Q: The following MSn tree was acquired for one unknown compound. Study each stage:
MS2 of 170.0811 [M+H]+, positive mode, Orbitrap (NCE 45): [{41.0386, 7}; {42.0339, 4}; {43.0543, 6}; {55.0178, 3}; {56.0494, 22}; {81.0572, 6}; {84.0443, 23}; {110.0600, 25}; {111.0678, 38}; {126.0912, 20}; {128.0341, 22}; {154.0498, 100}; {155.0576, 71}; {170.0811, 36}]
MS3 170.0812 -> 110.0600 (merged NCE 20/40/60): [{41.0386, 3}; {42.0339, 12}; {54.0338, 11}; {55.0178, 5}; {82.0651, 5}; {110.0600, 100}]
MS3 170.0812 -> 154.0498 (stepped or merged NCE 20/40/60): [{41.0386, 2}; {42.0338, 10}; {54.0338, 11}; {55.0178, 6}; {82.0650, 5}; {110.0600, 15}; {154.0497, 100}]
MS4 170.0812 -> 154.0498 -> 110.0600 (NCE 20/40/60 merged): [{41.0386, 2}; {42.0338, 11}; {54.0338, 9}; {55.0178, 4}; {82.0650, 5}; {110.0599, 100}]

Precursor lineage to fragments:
C8H12NO3+ -(C2H4O2)-> C6H8NO+
C8H12NO3+ -(CH4)-> C7H8NO3+ -(CO2)-> C6H8NO+
formula: C8H11NO3
smiles: Cc1nc(C(C)C)oc1C(=O)O
